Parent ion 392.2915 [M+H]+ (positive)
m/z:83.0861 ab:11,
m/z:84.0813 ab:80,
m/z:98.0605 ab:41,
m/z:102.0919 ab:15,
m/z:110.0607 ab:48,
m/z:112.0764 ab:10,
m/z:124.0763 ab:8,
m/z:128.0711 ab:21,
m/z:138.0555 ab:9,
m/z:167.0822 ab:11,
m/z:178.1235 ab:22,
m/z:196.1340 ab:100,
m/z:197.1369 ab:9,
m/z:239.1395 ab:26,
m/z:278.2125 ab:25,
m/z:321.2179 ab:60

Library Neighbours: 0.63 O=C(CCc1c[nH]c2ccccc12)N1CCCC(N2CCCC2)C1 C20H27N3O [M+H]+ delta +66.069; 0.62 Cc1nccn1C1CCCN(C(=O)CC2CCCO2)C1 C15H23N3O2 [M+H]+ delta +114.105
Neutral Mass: 391.2835
Candidate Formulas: C22H37N3O3 (+1.9 ppm), C20H39F2N3S (+2.4 ppm), C21H42ClNO3 (-2.8 ppm), C15H34FN9O2 (+5.8 ppm); 19 CHNOPSFCl formulas within 10 ppm
Formula: C22H37N3O3
Fragments: 321.2179 C18H29N2O3+, 196.1340 C11H18NO2+, 110.0607 C6H8NO+, 98.0605 C5H8NO+, 84.0813 C5H10N+
Diagnostic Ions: 84.0813 = tetrahydropyridinium (piperidine type)
Rdbe: 6
Smiles: O=C(C1CCN(C(=O)N2CCCC2)CC1)N1CCC(OC2CCCCC2)CC1
Instrument: Bruker timsTOF Pro 2
Collision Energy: 60 eV
Ccs: 204.3
